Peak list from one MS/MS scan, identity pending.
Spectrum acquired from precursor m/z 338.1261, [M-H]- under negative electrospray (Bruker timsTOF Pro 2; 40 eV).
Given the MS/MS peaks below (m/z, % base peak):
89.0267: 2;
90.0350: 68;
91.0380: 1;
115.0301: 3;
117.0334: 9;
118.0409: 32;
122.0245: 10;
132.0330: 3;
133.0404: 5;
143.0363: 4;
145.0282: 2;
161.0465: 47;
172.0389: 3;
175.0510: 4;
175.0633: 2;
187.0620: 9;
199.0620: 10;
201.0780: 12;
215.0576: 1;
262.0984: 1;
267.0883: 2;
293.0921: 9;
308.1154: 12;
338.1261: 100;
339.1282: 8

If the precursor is [M-H]-, then M = 338.1261 + 1.0073 = 339.1334 Da.
Got 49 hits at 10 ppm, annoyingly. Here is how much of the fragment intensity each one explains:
C17H17N5O3 +0.7 ppm, 97%
C11H18N9O2P +3.7 ppm, 97%
C15H22N3O4P -4.2 ppm, 97%
Rather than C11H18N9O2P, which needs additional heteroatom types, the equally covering C17H17N5O3 is selected (+0.7 ppm, RDBE 12).
Reading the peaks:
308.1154 C16H14N5O2-, loss of formaldehyde (CH2O)
201.0780 C10H9N4O-, loss of C7H7NO2
199.0620 C10H7N4O-, loss of C7H9NO2
161.0465 C7H5N4O-, loss of C10H11NO2
122.0245 C6H4NO2-, loss of C11H12N4O
118.0409 C6H4N3-, loss of C11H12N2O3
90.0350 C6H4N-, loss of C11H12N4O3
Our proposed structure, COc1ccc(C2OCCC2NC(=O)c2ccc3[nH]nnc3c2)cn1, matches the formula C17H17N5O3.
